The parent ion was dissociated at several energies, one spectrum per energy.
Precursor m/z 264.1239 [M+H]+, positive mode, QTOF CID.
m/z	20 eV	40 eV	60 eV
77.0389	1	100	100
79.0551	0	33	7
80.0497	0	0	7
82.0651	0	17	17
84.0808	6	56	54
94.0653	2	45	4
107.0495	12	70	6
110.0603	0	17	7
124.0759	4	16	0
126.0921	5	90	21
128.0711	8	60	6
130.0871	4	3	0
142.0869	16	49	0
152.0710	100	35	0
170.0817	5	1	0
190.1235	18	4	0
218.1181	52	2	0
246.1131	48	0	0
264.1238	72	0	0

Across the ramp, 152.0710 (C8H10NO2+) is the base peak at the low end and 77.0389 (C6H5+) at the high end.
fragments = 246.1131 C14H16NO3+; 218.1181 C13H16NO2+; 190.1235 C12H16NO+; 152.0710 C8H10NO2+; 142.0869 C7H12NO2+; 128.0711 C6H10NO2+; 126.0921 C7H12NO+; 124.0759 C7H10NO+
formula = C14H17NO4
smiles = O=C(O)C1CCCN(C(=O)COc2ccccc2)C1
